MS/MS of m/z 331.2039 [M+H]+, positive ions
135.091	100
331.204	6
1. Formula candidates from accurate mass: C13H28F2N2O5 (0.0 ppm), C17H23FN6 (-0.6 ppm), C9H27FN8O2S (+1.4 ppm), C16H27FN2O4 (+3.4 ppm); 12 CHNOPSFCl formulas within 5 ppm
2. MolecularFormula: C17H23FN6
3. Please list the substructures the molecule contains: tertiary amine; piperazine; pyrazole; pyrimidine; aryl fluoride
4. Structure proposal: c1(CN2CCN(c3ncnc(C)c3F)CC2)c2c(nn1C)CCC2
5. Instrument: Orbitrap ID-X
6. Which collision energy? NCE 30
